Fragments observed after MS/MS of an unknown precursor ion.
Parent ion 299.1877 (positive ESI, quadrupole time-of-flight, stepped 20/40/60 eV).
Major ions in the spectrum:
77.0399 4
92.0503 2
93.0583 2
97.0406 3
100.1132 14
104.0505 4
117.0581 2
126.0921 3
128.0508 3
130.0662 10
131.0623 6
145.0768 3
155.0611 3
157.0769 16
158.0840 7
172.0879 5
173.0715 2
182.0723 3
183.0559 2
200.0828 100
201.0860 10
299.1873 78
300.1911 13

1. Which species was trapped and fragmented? [M+H]+
2. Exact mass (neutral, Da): 298.1794
3. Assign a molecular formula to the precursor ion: C17H23N4O+
4. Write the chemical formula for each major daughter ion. 200.0828 C11H10N3O+; 182.0723 C11H8N3+; 172.0879 C10H10N3+; 157.0769 C10H9N2+; 145.0768 C9H9N2+; 128.0508 C9H6N+; 100.1132 C6H14N+; 77.0399 C6H5+
5. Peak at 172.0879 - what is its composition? C10H10N3+
6. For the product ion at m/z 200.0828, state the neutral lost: C6H13N
7. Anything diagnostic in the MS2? 77.0399 = phenyl
8. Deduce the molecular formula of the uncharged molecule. C17H22N4O
9. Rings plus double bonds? 9
10. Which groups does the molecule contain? urea, benzene ring, pyrrolidine, pyrazole
11. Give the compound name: 3,3-dimethyl-N-(3-methyl-1-phenyl-1H-pyrazol-4-yl)pyrrolidine-1-carboxamide
12. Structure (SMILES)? Cc1nn(-c2ccccc2)cc1NC(=O)N1CCC(C)(C)C1
